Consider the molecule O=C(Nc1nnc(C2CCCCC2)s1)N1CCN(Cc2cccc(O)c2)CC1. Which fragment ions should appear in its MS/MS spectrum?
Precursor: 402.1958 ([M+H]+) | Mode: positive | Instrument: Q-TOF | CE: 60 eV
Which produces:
107.0495 ... 1.000 / 210.0700 ... 0.741 / 83.0858 ... 0.184 / 110.0967 ... 0.155 / 127.9916 ... 0.124 / 167.0641 ... 0.093
77.0390 ... 0.085 / 69.0088 ... 0.078 / 85.0763 ... 0.060 / 100.9803 ... 0.052 / 193.1325 ... 0.046 / 79.0546 ... 0.044
212.0667 ... 0.039 / 81.0702 ... 0.035 / 84.9855 ... 0.027
